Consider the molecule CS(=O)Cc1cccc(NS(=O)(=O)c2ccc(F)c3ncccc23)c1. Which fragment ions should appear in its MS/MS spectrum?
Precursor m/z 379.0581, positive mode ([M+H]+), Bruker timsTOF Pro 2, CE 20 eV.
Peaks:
strong (>30%): 316.0679
medium (5-30%): 251.0977 252.1055 315.0595 318.0663 379.0585
weak (<5%): 250.0897 297.0490
Collision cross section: 171.4
